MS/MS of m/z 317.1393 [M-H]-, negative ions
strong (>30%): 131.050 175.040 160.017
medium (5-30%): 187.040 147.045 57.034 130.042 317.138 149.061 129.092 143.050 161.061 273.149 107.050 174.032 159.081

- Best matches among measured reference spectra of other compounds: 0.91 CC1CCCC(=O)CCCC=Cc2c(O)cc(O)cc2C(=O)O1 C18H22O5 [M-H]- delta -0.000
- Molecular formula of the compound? C18H22O5
- Ion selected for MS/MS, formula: C18H21O5-
- Major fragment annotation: 273.149 C17H21O3-
- Identify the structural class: Phenylpropanoids and polyketides > Macrolides and analogues > Zearalenones
- What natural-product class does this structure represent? Polyketides; Macrolides
- Report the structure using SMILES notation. CC1CCCC(=O)CCCC=Cc2cc(O)cc(O)c2C(=O)O1
- Exam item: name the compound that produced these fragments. Zearalenone
- Anyone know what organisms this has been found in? Gibberella zeae, Fusarium roseum, Gibberella intricans and 4 more
- Which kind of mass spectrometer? Orbitrap ID-X
- CE: 45% (normalized)
